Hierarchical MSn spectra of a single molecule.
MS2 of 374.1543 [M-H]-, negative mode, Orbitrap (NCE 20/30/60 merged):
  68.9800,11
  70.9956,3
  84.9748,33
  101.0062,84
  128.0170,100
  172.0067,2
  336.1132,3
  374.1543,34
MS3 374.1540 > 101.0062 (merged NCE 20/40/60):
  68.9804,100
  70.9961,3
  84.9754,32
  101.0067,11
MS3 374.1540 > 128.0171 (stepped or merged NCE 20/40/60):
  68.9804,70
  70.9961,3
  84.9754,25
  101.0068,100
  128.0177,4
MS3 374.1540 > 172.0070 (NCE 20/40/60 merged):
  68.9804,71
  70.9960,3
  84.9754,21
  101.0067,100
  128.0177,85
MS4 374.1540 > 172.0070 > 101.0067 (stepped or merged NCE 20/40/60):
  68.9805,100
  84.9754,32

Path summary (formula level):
C19H24N3O3S- -(C14H18N2O2)-> C5H6NOS-
What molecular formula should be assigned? C19H25N3O3S. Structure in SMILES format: CCCN(CCC)C(=O)c1ccc(NC(=O)c2scnc2COC)cc1.
